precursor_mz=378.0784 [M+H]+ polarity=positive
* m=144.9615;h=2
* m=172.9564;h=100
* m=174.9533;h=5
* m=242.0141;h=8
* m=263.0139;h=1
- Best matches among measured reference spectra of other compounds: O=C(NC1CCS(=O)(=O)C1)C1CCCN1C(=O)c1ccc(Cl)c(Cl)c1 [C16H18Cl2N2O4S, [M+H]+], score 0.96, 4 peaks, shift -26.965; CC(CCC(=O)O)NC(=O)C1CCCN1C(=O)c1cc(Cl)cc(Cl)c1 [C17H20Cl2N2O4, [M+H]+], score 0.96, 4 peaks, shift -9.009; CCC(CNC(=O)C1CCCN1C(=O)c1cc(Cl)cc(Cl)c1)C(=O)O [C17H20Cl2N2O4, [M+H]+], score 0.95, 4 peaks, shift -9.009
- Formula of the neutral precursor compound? C18H17Cl2N3O2
- Structure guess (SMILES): O=C(NCc1ccccn1)C1CCCN1C(=O)c1ccc(Cl)c(Cl)c1
- Name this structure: 1-(3,4-dichlorobenzoyl)-N-[(pyridin-2-yl)methyl]pyrrolidine-2-carboxamide
- Instrument: Bruker timsTOF Pro 2
- Energy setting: 40 eV
- CCS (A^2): 187.1
